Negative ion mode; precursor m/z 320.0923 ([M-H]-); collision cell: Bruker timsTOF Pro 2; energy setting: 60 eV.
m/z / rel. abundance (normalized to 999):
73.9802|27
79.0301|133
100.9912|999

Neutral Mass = 321.0993
Formula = C14H16ClN5O2
Precursor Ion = C14H15ClN5O2-
Fragments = 100.9912 C3H2ClN2-; 79.0301 C4H3N2-
Rdbe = 9
Groups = amide, alcohol, pyrazole, aryl chloride
Smiles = O=C(NC1CC(Cn2cc(Cl)cn2)CC1O)c1ccnnc1
